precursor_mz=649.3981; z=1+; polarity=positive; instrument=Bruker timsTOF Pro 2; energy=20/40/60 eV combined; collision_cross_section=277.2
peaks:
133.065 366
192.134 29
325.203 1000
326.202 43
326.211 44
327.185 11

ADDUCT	[2M+H]+
FORMULA	C19H24N4O
SMILES	C1CC(c2n[nH]c(C3CC3)n2)CCN1C(=O)c1ccc(C)cc1C
NAME	4-(5-cyclopropyl-1H-1,2,4-triazol-3-yl)-1-(2,4-dimethylbenzoyl)piperidine
